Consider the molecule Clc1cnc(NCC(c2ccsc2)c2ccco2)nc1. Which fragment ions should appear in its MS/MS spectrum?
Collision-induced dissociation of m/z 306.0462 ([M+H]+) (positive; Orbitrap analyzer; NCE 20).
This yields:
{115.054 | 2; 130.017 | 6; 142.017 | 100; 149.042 | 6; 165.037 | 5; 177.037 | 26; 238.020 | 8}
